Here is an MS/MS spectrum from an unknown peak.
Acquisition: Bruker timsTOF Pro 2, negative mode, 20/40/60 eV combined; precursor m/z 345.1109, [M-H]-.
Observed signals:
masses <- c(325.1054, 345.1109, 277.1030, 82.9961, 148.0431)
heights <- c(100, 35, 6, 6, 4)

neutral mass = 346.1185
precursor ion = C15H22FN2O2S2-
fragments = 325.1054 C15H21N2O2S2-; 277.1030 C14H17N2O2S-; 148.0431 C5H10NO2S-; 82.9961 C4H3S-
neutral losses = FH (hydrogen fluoride) to 325.1054
formula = C15H23FN2O2S2
rdbe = 5
groups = amide; alcohol; tertiary amine; thioether; pyrrolidine; thiophene
smiles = CSCCC(O)C(=O)NCC1CC(F)CN1Cc1cccs1
